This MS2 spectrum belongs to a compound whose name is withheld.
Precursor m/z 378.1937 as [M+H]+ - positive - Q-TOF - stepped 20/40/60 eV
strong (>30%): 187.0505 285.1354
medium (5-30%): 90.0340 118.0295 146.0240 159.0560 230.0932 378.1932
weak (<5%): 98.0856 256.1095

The [M+H]+ assignment implies a neutral mass of 378.1937 - 1.0073 = 377.1864 Da.
58 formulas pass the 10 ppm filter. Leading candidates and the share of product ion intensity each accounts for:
C18H24FN5O3 +0.3 ppm, 100%
C16H26F3N5S +0.9 ppm, 100%
C21H23N5O2 +3.3 ppm, 100%
C16H24ClN9 +5.6 ppm, 100%
No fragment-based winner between C21H23N5O2 and C16H24ClN9; C21H23N5O2 is assigned (+3.3 ppm, RDBE 13).
Formulas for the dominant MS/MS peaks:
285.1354 C15H17N4O2+, loss of C6H7N
230.0932 C12H12N3O2+, loss of C9H12N2
187.0505 C10H7N2O2+, loss of C11H17N3
159.0560 C9H7N2O+, loss of C12H17N3O
118.0295 C7H4NO+, loss of C14H20N4O
So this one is 1-[3-(5-methyl-1,3,4-oxadiazol-2-yl)benzoyl]-4-[2-(pyridin-4-yl)ethyl]piperazine, C21H23N5O2, with SMILES Cc1nnc(-c2cccc(C(=O)N3CCN(CCc4ccncc4)CC3)c2)o1.
